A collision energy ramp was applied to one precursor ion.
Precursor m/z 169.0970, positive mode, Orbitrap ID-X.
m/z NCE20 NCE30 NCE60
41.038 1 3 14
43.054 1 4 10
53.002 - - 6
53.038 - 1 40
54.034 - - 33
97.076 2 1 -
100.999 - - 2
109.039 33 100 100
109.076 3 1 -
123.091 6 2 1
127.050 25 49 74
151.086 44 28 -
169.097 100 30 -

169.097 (C8H13N2O2+) is most intense at low collision energy but is overtaken by 109.039 (C5H5N2O+) at high collision energy.
- Precursor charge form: [M+H]+
- Which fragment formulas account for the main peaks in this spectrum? 151.086 C8H11N2O+, 127.050 C5H7N2O2+, 109.039 C5H5N2O+, 43.054 C3H7+, 41.038 C3H5+
- What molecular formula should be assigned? C8H12N2O2
- Deduced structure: Cc1cc(C(=O)O)nn1C(C)C
